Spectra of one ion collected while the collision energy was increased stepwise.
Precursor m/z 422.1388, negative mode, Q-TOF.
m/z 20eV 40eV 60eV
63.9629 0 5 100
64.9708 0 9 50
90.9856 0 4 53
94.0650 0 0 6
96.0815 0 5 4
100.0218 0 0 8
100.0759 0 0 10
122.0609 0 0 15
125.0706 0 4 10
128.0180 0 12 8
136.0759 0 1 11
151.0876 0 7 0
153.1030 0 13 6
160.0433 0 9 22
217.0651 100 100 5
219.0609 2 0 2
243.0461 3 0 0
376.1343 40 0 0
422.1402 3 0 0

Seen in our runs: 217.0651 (C8H13N2O3S-) tops the low-energy scan, 63.9629 (O2S-) tops the high-energy scan.
Adduct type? [M+HCOO]-
Proposed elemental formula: C18H23N3O4S
Proposed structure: C1CS(=O)(=O)C2(CN(C(=O)NC3Cc4ccccc4C3)C2)C1C(=O)NC
